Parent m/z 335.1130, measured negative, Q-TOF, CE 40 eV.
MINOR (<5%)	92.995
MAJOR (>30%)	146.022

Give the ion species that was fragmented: [M-H]-. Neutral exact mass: 336.1198. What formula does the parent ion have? C16H14F3N4O-. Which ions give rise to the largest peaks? 146.022 C6H3F3N-. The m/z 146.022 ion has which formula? C6H3F3N-. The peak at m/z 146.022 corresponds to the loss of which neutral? C10H11N3O. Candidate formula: C16H15F3N4O. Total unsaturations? 10. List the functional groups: amide; pyridine; pyrrolidine; trifluoromethyl. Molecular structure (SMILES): c1(C(=O)NC2CCN(c3ccccn3)C2)cccnc1C(F)(F)F.
